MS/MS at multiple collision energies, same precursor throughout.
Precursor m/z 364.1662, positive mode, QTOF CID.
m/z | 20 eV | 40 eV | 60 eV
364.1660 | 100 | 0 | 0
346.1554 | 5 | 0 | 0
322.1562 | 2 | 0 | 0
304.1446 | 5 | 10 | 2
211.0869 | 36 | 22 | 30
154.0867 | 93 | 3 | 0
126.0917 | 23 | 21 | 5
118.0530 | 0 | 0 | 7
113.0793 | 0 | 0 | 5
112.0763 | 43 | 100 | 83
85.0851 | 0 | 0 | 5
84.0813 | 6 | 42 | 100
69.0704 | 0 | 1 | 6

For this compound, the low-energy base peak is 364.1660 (C21H22N3O3+) and the high-energy base peak is 84.0813 (C5H10N+).
1. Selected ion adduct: [M+H]+
2. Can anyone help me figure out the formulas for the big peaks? 304.1446 C19H18N3O+; 211.0869 C13H11N2O+; 154.0867 C8H12NO2+; 126.0917 C7H12NO+; 112.0763 C6H10NO+; 84.0813 C5H10N+
3. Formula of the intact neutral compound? C21H21N3O3
4. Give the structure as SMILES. CC(=O)N1CCCC(C(=O)Nc2ccc(-c3nc4ccccc4o3)cc2)C1
